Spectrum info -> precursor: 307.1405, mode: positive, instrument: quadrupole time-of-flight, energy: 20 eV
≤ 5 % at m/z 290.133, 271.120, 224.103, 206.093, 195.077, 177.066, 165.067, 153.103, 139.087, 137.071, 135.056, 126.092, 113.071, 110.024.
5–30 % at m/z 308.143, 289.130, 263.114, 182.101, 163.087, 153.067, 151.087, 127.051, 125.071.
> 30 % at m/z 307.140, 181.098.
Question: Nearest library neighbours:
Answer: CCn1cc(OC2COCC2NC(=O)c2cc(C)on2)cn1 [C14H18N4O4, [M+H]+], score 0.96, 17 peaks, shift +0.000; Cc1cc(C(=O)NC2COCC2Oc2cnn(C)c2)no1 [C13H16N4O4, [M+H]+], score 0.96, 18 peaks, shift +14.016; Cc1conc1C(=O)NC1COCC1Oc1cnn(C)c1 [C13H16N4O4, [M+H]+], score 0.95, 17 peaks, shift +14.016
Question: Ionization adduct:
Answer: [M+H]+
Question: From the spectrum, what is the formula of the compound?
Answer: C14H18N4O4
Question: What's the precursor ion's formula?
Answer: C14H19N4O4+
Question: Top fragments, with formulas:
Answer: 181.098 C9H13N2O2+, 163.087 C9H11N2O+, 125.071 C6H9N2O+
Question: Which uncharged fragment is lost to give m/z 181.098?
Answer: C5H6N2O2
Question: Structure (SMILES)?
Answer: CCn1cc(OC2COCC2NC(=O)c2nocc2C)cn1
